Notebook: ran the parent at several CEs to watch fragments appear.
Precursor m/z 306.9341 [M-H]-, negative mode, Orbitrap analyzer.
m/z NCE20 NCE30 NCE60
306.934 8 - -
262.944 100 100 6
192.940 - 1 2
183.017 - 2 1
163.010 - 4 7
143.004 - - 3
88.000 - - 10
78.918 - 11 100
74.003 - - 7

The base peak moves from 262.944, C8H3BrF3N2-, at the lowest energy to 78.918, Br-, at the highest.
Candidate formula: C9H4BrF3N2O2
Inferred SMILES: c1(C(=O)O)cn2cc(Br)cc(C(F)(F)F)c2n1
